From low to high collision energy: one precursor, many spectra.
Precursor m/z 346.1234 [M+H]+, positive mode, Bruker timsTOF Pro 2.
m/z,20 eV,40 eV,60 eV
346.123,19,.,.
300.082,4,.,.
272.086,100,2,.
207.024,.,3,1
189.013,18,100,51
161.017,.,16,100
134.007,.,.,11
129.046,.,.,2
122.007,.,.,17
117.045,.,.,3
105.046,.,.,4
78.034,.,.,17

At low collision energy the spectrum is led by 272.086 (C14H14N3OS+); at high energy, 161.017 (C8H5N2S+) takes over.
Which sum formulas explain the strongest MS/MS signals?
272.086 C14H14N3OS+, 189.013 C9H5N2OS+, 161.017 C8H5N2S+, 78.034 C5H4N+
Best-fit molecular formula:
C17H19N3O3S
Annotation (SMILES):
CCOC(=O)C1(C)CCCN1C(=O)c1csc(-c2ccccn2)n1
